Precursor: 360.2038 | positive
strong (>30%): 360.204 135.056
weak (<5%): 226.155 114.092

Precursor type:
[M+H]+
Calc. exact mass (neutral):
359.1957
What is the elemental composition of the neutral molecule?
C18H25N5O3
What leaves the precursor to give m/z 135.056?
C11H19N3O2
Compound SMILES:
Cc1ccncc1NC(=O)NC(c1nc(C(C)C)no1)C1CCOCC1
Which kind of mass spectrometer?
Bruker timsTOF Pro 2
CE:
20 eV
Collision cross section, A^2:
194.3
